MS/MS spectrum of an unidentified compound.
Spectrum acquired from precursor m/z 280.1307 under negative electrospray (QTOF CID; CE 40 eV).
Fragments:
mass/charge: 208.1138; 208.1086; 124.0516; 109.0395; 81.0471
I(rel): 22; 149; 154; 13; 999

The [M-H]- assignment implies a neutral mass of 280.1307 + 1.0073 = 281.1380 Da.
We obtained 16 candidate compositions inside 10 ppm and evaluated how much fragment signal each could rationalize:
C13H19N3O4 +1.5 ppm, 98%
C11H21F2N3OS +2.3 ppm, 98%
C11H24NO5P -4.4 ppm, 98%
C11H16FN7O -7.3 ppm, 100%
C12H22F2NO2P +8.4 ppm, 97%
Tie-break: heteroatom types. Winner C13H19N3O4 (+1.5 ppm, RDBE 6); runner-up C11H16FN7O needs more element kinds.
Diagnostic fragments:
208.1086 C10H14N3O2-, loss of C3H4O2
124.0516 C5H6N3O-, loss of C8H12O3
81.0471 C4H5N2-, loss of C9H13NO4
Candidate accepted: Cn1cc(C(=O)N(CCC(=O)O)CC2CCCO2)cn1, C13H19N3O4.
